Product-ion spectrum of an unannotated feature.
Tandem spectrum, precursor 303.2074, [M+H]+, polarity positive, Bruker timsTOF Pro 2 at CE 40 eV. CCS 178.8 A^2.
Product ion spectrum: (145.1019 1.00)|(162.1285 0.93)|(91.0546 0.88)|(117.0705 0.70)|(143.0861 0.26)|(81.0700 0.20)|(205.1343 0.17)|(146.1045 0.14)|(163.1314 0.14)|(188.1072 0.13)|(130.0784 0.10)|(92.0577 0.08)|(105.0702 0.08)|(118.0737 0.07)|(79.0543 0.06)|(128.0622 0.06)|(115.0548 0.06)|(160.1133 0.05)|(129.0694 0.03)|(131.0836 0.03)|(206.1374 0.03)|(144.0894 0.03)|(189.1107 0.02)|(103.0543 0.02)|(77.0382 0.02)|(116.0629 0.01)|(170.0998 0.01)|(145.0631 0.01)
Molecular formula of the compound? C18H26N2O2. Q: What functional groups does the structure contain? alcohol, urea, benzene ring, pyrrolidine. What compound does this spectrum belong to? 3-benzyl-N-[(1r,4r)-4-hydroxycyclohexyl]pyrrolidine-1-carboxamide. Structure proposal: O=C(NC1CCC(O)CC1)N1CCC(Cc2ccccc2)C1.
